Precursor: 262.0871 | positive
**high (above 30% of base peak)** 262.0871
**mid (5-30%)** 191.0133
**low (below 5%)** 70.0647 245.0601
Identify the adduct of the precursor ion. [M+H]+
Candidate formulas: C12H14F3NS (-0.3 ppm), C10H11N7S (+0.6 ppm), C14H12FNO3 (-1.1 ppm), C9H13ClFN5O (+2.1 ppm); 15 CHNOPSFCl formulas within 5 ppm
What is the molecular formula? C12H14F3NS
Identify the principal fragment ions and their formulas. 191.0133 C8H6F3S+
Can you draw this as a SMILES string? FC(F)(F)Sc1ccc(C2CCCNC2)cc1
Instrument: Orbitrap ID-X
Energy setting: 20% (normalized)
